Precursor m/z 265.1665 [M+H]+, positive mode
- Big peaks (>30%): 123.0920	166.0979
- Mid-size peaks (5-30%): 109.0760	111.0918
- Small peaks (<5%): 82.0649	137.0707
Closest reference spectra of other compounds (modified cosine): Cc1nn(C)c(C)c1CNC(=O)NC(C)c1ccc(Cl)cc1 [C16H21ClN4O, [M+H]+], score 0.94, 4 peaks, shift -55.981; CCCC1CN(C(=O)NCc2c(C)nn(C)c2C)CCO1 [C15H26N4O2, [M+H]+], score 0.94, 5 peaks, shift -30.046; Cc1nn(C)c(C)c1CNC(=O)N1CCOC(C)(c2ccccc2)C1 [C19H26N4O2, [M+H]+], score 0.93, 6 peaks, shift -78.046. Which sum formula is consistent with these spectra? C13H20N4O2. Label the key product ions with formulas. 166.0979 C8H12N3O+, 123.0920 C7H11N2+, 111.0918 C6H11N2+, 109.0760 C6H9N2+. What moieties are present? urea; pyrazole. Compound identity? 3-[(1R,5S,6R)-3-oxabicyclo[3.1.0]hexan-6-yl]-1-[(1,3,5-trimethyl-1H-pyrazol-4-yl)methyl]urea. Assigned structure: Cc1nn(C)c(C)c1CNC(=O)NC1C2COCC21. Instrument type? Bruker timsTOF Pro 2. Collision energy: 40 eV. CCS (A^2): 166.5.
